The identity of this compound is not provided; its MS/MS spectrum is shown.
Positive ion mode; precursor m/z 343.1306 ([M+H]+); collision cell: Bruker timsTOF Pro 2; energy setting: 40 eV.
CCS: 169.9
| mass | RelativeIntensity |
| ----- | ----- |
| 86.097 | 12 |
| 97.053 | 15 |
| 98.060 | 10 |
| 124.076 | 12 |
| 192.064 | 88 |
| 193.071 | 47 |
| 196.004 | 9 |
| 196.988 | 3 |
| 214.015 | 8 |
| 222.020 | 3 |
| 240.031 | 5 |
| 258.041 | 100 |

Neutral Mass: 342.1225
Precursor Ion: C13H22F3N2O3S+
Fragments: 258.041 C8H11F3NO3S+; 240.031 C8H9F3NO2S+; 214.015 C6H7F3NO2S+; 196.004 C6H5F3NOS+; 192.064 C8H9F3NO+; 98.060 C5H8NO+; 97.053 C5H7NO+; 86.097 C5H12N+
Formula: C13H21F3N2O3S
Rdbe: 3
Name: N-{2-[cyclopropyl(ethyl)amino]ethyl}-1,1-dioxo-4-(trifluoromethyl)-1lambda6-thiolane-3-carboxamide
Smiles: CCN(CCNC(=O)C1CS(=O)(=O)CC1C(F)(F)F)C1CC1
